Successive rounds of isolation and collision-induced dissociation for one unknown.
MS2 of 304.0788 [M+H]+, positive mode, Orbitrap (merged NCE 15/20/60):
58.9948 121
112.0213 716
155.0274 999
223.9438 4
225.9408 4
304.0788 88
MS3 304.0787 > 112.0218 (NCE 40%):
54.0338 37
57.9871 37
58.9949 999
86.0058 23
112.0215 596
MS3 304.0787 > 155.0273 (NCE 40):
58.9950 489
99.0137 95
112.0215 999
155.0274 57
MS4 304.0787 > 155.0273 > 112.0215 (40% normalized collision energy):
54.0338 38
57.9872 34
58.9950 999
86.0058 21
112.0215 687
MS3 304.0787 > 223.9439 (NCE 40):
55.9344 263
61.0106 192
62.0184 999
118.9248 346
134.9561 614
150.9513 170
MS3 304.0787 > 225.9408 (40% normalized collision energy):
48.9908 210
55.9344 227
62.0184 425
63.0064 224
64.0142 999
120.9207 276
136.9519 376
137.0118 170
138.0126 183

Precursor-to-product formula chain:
C11H18N3O3S2+ -(C6H12N2O3S)-> C5H6NS+
C11H18N3O3S2+ -(C5H11NO2S)-> C6H7N2OS+ -(CHNO)-> C5H6NS+
Q: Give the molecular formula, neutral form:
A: C11H17N3O3S2
Q: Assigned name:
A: 3-methyl-1,1-dioxo-N-[2-(1,3-thiazol-2-yl)ethyl]-1lambda6-thiomorpholine-4-carboxamide
Q: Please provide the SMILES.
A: CC1CS(=O)(=O)CCN1C(=O)NCCc1nccs1
